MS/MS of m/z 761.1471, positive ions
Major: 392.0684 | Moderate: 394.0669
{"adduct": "[2M+Na]+", "formula": "C18H15N3O4S", "rdbe": "13", "instrument": "Bruker timsTOF Pro 2", "collision_energy": "stepped 20/40/60 eV", "ccs": "253.9"}
